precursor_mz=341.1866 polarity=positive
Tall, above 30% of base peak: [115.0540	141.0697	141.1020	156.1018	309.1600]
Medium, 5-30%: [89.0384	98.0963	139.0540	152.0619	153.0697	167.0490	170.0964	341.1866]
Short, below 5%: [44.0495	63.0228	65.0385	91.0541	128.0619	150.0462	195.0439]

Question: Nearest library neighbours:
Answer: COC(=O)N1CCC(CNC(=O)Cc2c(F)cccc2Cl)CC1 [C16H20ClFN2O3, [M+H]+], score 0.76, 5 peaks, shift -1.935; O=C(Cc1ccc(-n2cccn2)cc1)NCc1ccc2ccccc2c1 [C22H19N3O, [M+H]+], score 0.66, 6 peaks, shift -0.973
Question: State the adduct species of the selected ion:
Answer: [M+H]+
Question: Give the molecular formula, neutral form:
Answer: C20H24N2O3
Question: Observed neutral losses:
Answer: CH4O (methanol) to 309.1600
Question: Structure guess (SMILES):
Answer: COC(=O)N1CCC(CNC(=O)Cc2cccc3ccccc23)CC1
Question: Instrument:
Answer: Orbitrap ID-X, MSn scans merged into one pseudo-MS2
Question: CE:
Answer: merged NCE 20/30/40/60
